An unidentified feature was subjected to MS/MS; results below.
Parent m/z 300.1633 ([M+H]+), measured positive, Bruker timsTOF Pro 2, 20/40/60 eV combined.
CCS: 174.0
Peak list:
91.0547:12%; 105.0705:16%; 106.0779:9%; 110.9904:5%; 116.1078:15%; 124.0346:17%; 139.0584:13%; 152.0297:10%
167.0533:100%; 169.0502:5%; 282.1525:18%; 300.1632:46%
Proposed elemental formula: C15H25NO3S
Proposed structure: C(C)(CO)(CO)CN(C)C(=O)c1ccc(C(C)(C)C)s1
